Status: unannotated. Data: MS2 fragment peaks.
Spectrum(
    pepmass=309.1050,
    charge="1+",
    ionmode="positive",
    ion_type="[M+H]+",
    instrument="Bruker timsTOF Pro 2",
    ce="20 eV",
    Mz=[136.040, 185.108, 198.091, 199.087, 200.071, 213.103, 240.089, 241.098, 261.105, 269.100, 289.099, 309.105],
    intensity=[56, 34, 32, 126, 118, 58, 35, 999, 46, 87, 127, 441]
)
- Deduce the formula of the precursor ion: C15H15F2N2O3+
- Which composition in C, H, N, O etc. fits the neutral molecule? C15H14F2N2O3
- how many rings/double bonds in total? 9
- Functional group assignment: amide; benzene ring; pyridine
- Proposed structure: Cc1ccc(NC(=O)c2ccn(C)c(=O)c2)cc1OC(F)F
